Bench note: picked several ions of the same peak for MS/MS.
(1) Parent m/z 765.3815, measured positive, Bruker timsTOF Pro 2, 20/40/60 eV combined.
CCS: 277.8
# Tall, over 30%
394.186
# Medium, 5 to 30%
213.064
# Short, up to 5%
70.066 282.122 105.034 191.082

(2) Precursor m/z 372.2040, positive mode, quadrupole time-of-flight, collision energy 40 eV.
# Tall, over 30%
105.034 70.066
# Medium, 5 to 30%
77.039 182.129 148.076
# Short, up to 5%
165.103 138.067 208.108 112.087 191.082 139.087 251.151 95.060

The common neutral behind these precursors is 371.1961 from 765.3815 as [2M+Na]+, 371.1967 from 372.2040 as [M+H]+.
1. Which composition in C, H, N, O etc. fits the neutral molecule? C19H25N5O3
2. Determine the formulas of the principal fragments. from the [M+H]+ precursor, 182.129 C9H16N3O+, 148.076 C9H10NO+, 105.034 C7H5O+, 77.039 C6H5+, 70.066 C4H8N+
3. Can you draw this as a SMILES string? N(CCNC(=O)c1ccccc1)C(=O)N1CCCC1c1noc(C(C)C)n1
